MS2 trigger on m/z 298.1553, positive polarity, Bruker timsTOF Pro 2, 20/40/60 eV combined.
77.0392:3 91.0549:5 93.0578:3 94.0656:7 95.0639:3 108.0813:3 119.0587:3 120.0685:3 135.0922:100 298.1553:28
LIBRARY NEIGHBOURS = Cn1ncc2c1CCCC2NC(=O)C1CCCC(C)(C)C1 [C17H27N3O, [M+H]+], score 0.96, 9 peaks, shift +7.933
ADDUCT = [M+H]+
FORMULA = C17H19N3O2
DIAGNOSTIC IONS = 91.0549 = benzyl/tropylium; 77.0392 = phenyl
SMILES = Cn1ncc2c1CCCC2NC(=O)C1Cc2ccccc2O1
